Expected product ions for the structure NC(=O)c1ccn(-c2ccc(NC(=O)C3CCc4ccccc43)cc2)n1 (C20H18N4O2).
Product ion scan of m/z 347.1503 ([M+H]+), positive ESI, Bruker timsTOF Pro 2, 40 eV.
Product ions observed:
|Product m/z|Abund [%]|
|---|---|
|330.124|89|
|187.051|5|
|186.067|10|
|158.072|14|
|117.070|100|
|115.055|6|
